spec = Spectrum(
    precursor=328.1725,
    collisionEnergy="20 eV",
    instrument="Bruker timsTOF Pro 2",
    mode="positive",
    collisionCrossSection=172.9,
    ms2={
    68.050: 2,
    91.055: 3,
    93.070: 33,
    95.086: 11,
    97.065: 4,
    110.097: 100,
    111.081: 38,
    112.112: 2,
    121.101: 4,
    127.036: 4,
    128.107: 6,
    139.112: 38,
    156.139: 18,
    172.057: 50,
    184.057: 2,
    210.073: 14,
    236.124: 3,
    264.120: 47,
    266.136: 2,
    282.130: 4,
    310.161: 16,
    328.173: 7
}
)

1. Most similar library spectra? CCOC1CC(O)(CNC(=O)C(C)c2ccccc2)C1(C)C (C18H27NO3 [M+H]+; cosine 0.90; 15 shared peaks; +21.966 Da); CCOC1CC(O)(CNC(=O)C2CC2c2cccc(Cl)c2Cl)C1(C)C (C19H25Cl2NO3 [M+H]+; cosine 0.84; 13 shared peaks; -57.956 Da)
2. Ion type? [M+H]+
3. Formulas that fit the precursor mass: C12H29N3O3S2 (+0.6 ppm), C17H23F2NO3 (+1.9 ppm), C12H27ClFN5S (-2.3 ppm), C17H26FNO2S (-4.9 ppm), C20H22FNO2 (+5.4 ppm); 30 CHNOPSFCl formulas within 10 ppm
4. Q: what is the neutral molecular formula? C17H23F2NO3
5. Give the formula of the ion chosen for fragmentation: C17H24F2NO3+
6. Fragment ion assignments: 310.161 C17H22F2NO2+, 264.120 C15H16F2NO+, 172.057 C8H8F2NO+, 156.139 C9H18NO+, 139.112 C9H15O+, 111.081 C7H11O+, 110.097 C7H12N+, 93.070 C7H9+
7. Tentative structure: CCOC1CC(O)(CNC(=O)Cc2c(F)cccc2F)C1(C)C
